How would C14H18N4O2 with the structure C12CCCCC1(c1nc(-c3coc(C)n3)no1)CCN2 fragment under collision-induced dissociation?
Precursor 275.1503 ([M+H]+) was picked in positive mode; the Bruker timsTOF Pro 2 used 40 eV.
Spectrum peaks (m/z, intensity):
strong (>30%): 124.113 [C8H14N+]
medium (5-30%): 95.086 [C7H11+] 122.097 [C8H12N+] 124.051 [C5H6N3O+]
weak (<5%): 67.055 [C5H7+] 79.055 [C6H7+] 81.070 [C6H9+] 82.066 [C5H8N+] 93.070 [C7H9+] 96.081 [C6H10N+] 107.086 [C8H11+]
Ion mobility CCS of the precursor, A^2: 166.9
